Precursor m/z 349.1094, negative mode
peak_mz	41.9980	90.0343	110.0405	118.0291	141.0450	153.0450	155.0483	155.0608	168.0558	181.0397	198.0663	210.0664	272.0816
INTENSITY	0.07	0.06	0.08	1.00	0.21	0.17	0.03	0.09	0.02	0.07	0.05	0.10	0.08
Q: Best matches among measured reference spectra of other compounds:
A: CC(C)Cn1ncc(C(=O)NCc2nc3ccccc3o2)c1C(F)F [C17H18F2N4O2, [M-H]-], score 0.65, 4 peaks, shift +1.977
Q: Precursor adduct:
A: [M-H]-
Q: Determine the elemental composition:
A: C19H15FN4O2
Q: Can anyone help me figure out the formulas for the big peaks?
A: 210.0664 C12H8N3O-, 181.0397 C11H5N2O-, 155.0608 C10H7N2-, 153.0450 C10H5N2-, 141.0450 C9H5N2-, 118.0291 C7H4NO-, 110.0405 C6H5FN-, 41.9980 CNO-
Q: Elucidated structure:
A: Cc1nnc(-c2ccc3ccn(CC(=O)Nc4ccccc4F)c3c2)o1
Q: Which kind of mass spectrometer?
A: Orbitrap ID-X
Q: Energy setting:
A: NCE 60
